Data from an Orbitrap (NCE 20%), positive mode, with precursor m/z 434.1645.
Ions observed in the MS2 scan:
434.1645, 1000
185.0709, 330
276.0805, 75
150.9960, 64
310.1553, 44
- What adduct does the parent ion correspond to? [M+H]+
- So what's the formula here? C23H23N5O2S
- Annotated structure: Cn1nc(-c2ccccc2)cc1C(=O)N1CCCC(Cc2nc(-c3ccsc3)no2)C1
